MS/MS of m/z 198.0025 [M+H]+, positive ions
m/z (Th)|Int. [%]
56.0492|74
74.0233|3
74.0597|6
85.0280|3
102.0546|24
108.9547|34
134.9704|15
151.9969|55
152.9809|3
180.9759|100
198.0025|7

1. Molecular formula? C5H11NO2Se
2. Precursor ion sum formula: C5H12NO2Se+
3. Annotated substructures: carboxylic acid; primary amine
4. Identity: L-selenomethionine
5. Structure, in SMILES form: C[Se]CCC(N)C(=O)O
6. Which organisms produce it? Homo sapiens, Allium sativum
7. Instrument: Orbitrap ID-X
8. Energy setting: NCE 20%
